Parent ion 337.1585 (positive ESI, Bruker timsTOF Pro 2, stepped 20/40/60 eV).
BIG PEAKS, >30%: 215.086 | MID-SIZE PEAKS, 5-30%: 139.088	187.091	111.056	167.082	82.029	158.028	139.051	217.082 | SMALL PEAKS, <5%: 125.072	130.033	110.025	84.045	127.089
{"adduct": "[M+H]+", "formula": "C17H24N2O3S", "smiles": "CSCCC1NC(=O)N(CCCOc2cc(C)ccc2C)C1=O"}
